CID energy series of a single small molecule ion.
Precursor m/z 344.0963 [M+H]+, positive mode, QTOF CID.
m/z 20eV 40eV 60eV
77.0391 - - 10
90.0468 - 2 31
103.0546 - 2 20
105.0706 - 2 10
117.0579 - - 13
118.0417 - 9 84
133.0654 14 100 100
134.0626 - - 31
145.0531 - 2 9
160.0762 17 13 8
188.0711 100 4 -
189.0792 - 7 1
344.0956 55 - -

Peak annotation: 188.0711 C11H10NO2+; 160.0762 C10H10NO+; 117.0579 C8H7N+; 90.0468 C7H6+; 77.0391 C6H5+. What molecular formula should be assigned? C18H17NO4S. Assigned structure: COc1ccc(-c2nc(CS(=O)(=O)c3ccc(C)cc3)co2)cc1.
